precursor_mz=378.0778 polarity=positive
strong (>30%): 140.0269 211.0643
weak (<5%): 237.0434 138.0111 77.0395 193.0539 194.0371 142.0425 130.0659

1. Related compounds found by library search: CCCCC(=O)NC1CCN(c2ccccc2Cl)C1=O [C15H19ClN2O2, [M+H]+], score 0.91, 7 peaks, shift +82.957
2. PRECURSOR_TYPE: [M+H]+
3. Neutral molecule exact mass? 377.0698
4. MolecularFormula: C18H17Cl2N3O2
5. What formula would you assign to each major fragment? 237.0434 C11H10ClN2O2+; 140.0269 C7H7ClN+
6. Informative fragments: 77.0395 = phenyl
7. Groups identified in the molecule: lactam; urea; benzene ring; aryl chloride
8. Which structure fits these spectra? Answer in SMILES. c1cccc(N2CCC(NC(=O)Nc3cc(Cl)ccc3C)C2=O)c1Cl
9. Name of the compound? 1-(5-chloro-2-methylphenyl)-3-[1-(2-chlorophenyl)-2-oxopyrrolidin-3-yl]urea
10. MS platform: Bruker timsTOF Pro 2
11. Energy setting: 20/40/60 eV combined
12. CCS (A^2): 187.3
